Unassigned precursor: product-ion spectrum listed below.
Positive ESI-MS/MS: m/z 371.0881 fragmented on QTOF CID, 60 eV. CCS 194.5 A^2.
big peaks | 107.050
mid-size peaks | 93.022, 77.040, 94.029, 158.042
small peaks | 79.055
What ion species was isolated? [M+H]+
So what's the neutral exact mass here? 370.0799
Determine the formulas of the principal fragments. 158.042 C7H6F2NO+; 94.029 C5H4NO+; 79.055 C6H7+
The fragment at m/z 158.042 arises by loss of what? C9H11NO3S
Chemical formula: C16H16F2N2O4S
What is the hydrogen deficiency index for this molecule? 9
Assigned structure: CS(=O)(=O)c1ccc(CNC(=O)c2cccc(OCC(F)F)n2)cc1
Proper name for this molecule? 6-(2,2-difluoroethoxy)-N-[(4-methanesulfonylphenyl)methyl]pyridine-2-carboxamide
